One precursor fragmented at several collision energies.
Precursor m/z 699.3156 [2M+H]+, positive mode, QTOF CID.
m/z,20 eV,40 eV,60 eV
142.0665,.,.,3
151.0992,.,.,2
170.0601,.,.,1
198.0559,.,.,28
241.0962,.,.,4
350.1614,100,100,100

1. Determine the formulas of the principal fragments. 350.1614 C19H20N5O2+; 198.0559 C12H8NO2+
2. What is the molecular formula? C19H19N5O2
3. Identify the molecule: 4-{3-ethyl-5H,6H,7H,8H-[1,2,4]triazolo[4,3-a]pyrazine-7-carbonyl}-2-phenoxypyridine
4. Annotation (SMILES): CCc1nnc2n1CCN(C(=O)c1ccnc(Oc3ccccc3)c1)C2
